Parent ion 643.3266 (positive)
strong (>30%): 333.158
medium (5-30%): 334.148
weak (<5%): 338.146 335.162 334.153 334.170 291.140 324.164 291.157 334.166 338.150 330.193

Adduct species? [2M+Na]+. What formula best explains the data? C19H22N2O2. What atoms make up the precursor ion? C38H44N4NaO4+. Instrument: Bruker timsTOF Pro 2. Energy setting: stepped 20/40/60 eV. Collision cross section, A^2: 249.7.
